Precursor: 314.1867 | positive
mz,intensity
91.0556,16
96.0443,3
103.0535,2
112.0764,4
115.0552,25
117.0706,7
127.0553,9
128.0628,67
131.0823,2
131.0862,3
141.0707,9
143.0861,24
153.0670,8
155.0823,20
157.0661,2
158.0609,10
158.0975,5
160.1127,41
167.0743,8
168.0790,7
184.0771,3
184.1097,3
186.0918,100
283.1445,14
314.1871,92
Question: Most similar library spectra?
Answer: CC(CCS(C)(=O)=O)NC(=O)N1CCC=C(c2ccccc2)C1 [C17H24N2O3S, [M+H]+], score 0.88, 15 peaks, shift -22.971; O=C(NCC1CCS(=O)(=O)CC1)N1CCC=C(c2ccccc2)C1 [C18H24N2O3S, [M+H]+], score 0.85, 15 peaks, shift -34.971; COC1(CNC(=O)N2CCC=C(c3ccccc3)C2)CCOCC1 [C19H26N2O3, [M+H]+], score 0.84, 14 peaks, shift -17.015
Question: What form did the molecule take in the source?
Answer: [M+H]+
Question: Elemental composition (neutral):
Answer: C18H23N3O2
Question: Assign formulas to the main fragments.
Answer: 283.1445 C17H19N2O2+; 186.0918 C12H12NO+; 160.1127 C11H14N+; 158.0609 C10H8NO+; 155.0823 C7H11N2O2+; 143.0861 C11H11+; 128.0628 C10H8+; 115.0552 C9H7+
Question: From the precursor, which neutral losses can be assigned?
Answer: CH5N (methylamine) to 283.1445
Question: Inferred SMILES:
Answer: C1(NC(=O)N2CCC=C(c3ccccc3)C2)CCC(=O)N(C)C1
Question: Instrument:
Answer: Bruker timsTOF Pro 2
Question: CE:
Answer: 20/40/60 eV combined
Question: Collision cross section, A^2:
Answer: 181.7
